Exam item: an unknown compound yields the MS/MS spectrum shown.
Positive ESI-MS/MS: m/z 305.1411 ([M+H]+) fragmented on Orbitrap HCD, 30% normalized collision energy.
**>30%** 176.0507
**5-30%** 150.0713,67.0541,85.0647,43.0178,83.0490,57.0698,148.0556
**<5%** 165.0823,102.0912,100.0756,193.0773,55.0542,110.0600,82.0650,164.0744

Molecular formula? C15H17FN4O2. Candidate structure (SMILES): Cc1cc(F)ccc1-n1cc(C(=O)NCC2CCCO2)nn1.
